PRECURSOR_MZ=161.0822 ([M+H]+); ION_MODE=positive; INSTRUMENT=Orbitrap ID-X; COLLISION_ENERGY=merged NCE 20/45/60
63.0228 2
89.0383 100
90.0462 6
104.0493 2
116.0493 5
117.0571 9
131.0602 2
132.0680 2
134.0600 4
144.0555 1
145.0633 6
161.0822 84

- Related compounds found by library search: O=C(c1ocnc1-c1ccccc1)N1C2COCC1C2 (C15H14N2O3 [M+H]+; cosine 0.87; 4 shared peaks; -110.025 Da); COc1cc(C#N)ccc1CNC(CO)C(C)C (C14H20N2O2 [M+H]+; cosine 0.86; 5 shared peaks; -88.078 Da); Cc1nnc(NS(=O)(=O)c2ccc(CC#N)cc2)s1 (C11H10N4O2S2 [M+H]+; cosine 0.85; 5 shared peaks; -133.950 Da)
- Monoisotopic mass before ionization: 160.0749
- Which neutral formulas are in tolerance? C8H8N4 (+0.2 ppm)
- What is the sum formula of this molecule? C8H8N4
- Give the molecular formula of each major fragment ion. 145.0633 C8H7N3+
- Sum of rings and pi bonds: 7
- Can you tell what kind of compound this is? Benzodiazines
- Enter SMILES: c12ccccc1cnnc2NN
- Library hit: hydralazine
- Reported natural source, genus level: Achillea
